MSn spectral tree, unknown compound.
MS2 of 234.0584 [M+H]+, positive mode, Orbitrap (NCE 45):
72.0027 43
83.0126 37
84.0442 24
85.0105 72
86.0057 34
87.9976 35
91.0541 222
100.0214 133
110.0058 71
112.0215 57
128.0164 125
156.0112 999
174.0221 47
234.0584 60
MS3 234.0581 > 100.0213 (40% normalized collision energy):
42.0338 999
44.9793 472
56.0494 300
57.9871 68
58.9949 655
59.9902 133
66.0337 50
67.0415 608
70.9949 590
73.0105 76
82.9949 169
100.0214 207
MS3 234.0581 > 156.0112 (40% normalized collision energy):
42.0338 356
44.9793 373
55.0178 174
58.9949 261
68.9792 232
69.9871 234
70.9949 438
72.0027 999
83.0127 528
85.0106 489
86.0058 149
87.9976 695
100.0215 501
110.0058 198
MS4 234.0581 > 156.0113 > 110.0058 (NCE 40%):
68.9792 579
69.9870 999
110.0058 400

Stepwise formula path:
C12H12NO2S+ -(C8H6O2)-> C4H6NS+
C12H12NO2S+ -(C6H6)-> C6H6NO2S+ -(CH2O2)-> C5H4NS+
FORMULA	C12H11NO2S
SMILES	Cc1nc(Cc2ccccc2)sc1C(=O)O
